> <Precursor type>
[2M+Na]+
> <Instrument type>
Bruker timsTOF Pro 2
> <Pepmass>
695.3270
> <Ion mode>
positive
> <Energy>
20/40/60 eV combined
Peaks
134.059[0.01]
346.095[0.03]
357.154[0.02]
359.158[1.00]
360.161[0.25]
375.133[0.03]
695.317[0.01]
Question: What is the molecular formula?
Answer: C17H24N2O5
Question: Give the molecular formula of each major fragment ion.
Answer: 359.158 C17H24N2NaO5+
Question: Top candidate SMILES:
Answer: COc1ccc(CCNC(=O)N2CCCC(C(=O)O)C2)c(OC)c1
Question: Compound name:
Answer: 1-{[2-(2,4-dimethoxyphenyl)ethyl]carbamoyl}piperidine-3-carboxylic acid
